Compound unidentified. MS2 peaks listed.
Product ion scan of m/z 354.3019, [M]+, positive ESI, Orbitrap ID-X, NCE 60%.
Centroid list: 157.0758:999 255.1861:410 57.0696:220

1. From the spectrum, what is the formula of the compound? C24H38N2+
2. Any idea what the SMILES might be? CCCCCCC[n+]1ccc(-c2cc[n+](CCCCCCC)cc2)cc1
3. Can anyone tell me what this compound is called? 1,1'-diheptyl-4,4'-bipyridinium
